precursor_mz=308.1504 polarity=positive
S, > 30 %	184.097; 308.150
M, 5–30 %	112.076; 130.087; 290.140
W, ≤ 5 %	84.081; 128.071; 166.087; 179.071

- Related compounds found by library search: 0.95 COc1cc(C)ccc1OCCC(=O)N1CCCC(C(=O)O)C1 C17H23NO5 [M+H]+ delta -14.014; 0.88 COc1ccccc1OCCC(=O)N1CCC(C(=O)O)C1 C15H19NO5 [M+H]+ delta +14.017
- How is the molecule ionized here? [M+H]+
- Composition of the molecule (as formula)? C16H21NO5
- Peak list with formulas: 290.140 C16H20NO4+; 184.097 C9H14NO3+; 130.087 C6H12NO2+
- Losses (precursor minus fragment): H2O (water) to 290.140
- Output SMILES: c1(OCCC(=O)N2CCCC(C(=O)O)C2)ccccc1OC
- Which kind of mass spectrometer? Bruker timsTOF Pro 2
- Collision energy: 20 eV
- CCS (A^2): 169.8
